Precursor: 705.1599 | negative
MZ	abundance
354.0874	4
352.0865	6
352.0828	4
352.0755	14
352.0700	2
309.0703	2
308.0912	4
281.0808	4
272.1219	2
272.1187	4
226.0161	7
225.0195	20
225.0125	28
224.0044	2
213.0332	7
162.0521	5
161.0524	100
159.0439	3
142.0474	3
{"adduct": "[2M-H]-", "formula": "C15H16FN3O4S", "fragments": "161.0524 C9H6FN2-", "smiles": "O=C(O)C1CCCCN1S(=O)(=O)c1cnn(-c2ccccc2F)c1", "instrument": "Bruker timsTOF Pro 2", "collision_energy": "60 eV", "ccs": "238.4"}
